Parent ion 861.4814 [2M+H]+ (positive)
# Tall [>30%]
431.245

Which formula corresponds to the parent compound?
C26H30N4O2
Count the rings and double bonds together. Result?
14
Instrument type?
Bruker timsTOF Pro 2
Collision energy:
40 eV
CCS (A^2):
289.8
